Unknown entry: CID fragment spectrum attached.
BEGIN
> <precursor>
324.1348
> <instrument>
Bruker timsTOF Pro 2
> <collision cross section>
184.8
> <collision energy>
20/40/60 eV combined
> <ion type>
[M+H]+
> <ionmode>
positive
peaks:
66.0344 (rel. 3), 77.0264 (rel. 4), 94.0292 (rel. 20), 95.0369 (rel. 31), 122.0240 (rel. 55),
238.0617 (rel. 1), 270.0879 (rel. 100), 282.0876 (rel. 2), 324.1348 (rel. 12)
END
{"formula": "C18H17N3O3", "smiles": "COc1ccccc1-c1noc(-c2ccnc(OC3CCC3)c2)n1", "name": "2-cyclobutoxy-4-[3-(2-methoxyphenyl)-1,2,4-oxadiazol-5-yl]pyridine"}
